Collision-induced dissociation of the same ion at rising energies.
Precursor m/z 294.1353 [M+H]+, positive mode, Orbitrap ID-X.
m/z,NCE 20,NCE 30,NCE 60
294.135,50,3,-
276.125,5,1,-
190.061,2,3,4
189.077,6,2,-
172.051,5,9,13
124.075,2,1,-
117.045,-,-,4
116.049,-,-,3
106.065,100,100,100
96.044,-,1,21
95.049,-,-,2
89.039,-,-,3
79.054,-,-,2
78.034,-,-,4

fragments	172.051 C9H6N3O+; 106.065 C7H8N+
formula	C16H15N5O
smiles	CC(NC(=O)c1cnn(-c2ccccc2)n1)c1ccccn1
